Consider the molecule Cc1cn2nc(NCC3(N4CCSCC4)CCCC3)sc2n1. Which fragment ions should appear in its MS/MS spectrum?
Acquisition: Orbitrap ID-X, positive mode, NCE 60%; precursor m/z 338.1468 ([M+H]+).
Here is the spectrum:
**high, above 30% of base peak** 81.0699 [C6H9+], 95.0604, 96.0557, 104.0529 [C4H10NS+], 113.0169, 114.0248, 155.0388 [C5H7N4S+]
